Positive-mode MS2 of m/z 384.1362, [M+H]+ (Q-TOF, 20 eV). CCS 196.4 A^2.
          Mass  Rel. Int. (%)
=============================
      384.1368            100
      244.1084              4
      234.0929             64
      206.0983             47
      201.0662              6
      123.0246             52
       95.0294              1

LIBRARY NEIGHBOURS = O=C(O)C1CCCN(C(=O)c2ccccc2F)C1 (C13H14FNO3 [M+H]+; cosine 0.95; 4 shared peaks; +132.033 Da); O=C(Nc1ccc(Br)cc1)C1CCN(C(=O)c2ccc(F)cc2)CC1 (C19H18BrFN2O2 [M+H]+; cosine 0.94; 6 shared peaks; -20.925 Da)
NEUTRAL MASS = 383.1281
FORMULA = C20H18FN3O4
GROUPS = amide; benzene ring; piperidine; aryl fluoride
SMILES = O=C(Nc1ccc2oc(=O)[nH]c2c1)C1CCN(C(=O)c2ccc(F)cc2)CC1
